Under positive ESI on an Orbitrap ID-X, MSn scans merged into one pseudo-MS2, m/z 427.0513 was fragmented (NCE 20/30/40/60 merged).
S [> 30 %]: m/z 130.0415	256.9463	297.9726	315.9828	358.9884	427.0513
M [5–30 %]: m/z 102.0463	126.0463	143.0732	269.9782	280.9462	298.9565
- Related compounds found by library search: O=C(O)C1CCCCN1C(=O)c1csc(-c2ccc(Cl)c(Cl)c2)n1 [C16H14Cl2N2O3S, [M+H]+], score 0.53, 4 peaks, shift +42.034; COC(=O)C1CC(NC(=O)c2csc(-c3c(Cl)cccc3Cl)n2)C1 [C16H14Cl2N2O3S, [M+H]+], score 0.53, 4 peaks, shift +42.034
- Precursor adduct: [M+H]+
- Which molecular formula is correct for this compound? C17H19IN2O3
- Name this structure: cyclopentyl 4-(3-iodophenyl)-6-methyl-2-oxo-1,2,3,4-tetrahydropyrimidine-5-carboxylate
- Report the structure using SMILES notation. CC1=C(C(=O)OC2CCCC2)C(c2cccc(I)c2)NC(=O)N1
